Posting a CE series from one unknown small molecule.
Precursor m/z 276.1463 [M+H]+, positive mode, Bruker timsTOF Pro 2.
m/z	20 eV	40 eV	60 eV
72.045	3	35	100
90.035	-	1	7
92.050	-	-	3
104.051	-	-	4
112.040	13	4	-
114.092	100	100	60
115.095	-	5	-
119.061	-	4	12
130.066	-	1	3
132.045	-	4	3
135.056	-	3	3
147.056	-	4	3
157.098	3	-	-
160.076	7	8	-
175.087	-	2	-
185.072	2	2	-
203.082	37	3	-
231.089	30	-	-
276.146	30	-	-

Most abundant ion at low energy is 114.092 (C6H12NO+); at high energy it is 72.045 (C3H6NO+).
fragments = 231.089 C11H11N4O2+, 114.092 C6H12NO+, 72.045 C3H6NO+
formula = C13H17N5O2
smiles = CN(C)C(=O)CCCn1nnn(-c2ccccc2)c1=O
